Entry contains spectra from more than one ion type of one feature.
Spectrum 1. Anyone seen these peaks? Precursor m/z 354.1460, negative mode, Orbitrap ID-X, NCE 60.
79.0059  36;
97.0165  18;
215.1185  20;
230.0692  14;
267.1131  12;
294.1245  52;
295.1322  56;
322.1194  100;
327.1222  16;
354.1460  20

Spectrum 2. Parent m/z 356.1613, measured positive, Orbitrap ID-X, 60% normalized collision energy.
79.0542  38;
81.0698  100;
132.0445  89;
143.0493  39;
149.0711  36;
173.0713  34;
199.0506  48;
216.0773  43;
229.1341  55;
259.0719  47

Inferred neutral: 355.1533 from 354.1460 as [M-H]-; 355.1540 from 356.1613 as [M+H]+
Formula	C19H21N3O4
Fragments	from the [M-H]- precursor, 327.1222 C17H17N3O4-; 322.1194 C18H16N3O3-; 294.1245 C17H16N3O2-; 230.0692 C12H10N2O3-; 79.0059 C4HNO-
Smiles	COC(=O)Cc1cc(=O)n(-c2ccc(C(=O)N3C4CCC3CC4)cc2)[nH]1
